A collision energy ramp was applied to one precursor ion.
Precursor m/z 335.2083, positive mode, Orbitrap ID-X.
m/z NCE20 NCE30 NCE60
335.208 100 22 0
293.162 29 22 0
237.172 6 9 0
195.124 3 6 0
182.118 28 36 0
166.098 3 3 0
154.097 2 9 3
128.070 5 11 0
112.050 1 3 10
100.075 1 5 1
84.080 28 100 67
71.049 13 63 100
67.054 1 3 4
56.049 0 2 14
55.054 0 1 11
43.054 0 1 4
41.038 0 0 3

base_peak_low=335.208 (C17H27N4O3+); base_peak_high=71.049 (C4H7O+)
Question: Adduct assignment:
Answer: [M+H]+
Question: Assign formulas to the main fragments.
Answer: 293.162 C14H21N4O3+; 182.118 C10H16NO2+; 128.070 C6H10NO2+; 112.050 C4H6N3O+; 84.080 C5H10N+; 71.049 C4H7O+; 56.049 C3H6N+; 55.054 C4H7+
Question: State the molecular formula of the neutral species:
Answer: C17H26N4O3
Question: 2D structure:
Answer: CCCOc1nccnc1NC1CCN(C(=O)C2CCCO2)CC1
Question: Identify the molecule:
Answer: N-[1-(OXOLANE-2-CARBONYL)PIPERIDIN-4-YL]-3-PROPOXYPYRAZIN-2-AMINE
